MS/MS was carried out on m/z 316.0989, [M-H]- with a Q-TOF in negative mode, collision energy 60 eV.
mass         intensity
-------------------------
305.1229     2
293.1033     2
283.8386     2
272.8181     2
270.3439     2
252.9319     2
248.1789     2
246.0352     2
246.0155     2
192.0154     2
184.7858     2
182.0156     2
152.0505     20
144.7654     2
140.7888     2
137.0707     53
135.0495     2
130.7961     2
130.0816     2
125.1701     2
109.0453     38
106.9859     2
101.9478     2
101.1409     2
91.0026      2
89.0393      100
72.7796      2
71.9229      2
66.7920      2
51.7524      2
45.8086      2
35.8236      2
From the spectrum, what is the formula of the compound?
C17H16FNO4
Candidate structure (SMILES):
COCc1cc(NC(=O)c2cc(F)ccc2C)cc(C(=O)O)c1
